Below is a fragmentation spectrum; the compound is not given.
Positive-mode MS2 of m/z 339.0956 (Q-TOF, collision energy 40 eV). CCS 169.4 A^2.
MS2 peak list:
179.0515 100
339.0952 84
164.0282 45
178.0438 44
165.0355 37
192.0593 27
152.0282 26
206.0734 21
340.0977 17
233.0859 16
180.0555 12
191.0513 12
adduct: [M+H]+
formula: C14H18N4O2S2
smiles: O=S(=O)(C1CC1)N1CCCN(c2ncnc3sccc23)CC1
